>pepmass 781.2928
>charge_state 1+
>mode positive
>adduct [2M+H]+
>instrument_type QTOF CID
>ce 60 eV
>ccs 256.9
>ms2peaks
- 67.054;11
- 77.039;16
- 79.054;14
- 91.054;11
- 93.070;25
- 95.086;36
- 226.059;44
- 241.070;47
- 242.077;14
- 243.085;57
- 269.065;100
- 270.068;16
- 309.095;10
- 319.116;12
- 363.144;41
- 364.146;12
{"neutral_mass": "390.1416", "fragments": "269.065 C11H8F3N4O+, 243.085 C10H10F3N4+, 241.070 C10H8F3N4+, 226.059 C10H7F3N3+, 95.086 C7H11+, 93.070 C7H9+, 91.054 C7H7+, 79.054 C6H7+", "formula": "C18H17F3N6O", "smiles": "n1[nH]c(C)nc1-c1cc(NC(=O)CCC2(CCC#C)N=N2)cc(C(F)(F)F)c1"}
